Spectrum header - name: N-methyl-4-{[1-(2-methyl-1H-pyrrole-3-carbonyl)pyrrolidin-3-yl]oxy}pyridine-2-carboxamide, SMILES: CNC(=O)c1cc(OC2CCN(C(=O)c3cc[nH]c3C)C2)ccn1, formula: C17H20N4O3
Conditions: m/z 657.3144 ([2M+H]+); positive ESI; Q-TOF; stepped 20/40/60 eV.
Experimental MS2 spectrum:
Dominant, >30% at m/z 329.1612 [C17H21N4O3+] / 108.0449 [C6H6NO+].
Intermediate, 5-30% at m/z 222.1239 [C11H16N3O2+] / 177.1018 [C10H13N2O+] / 153.0668 [C7H9N2O2+].
Minor, <5% at m/z 96.0453 [C5H6NO+].
Collision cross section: 255.5
